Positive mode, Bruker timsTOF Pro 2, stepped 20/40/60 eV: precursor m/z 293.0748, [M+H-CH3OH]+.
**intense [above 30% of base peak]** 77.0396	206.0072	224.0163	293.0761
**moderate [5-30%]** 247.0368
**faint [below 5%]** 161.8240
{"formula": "C15H17FN2O3S", "smiles": "COCCC(CO)NC(=O)c1csc(-c2ccccc2F)n1"}
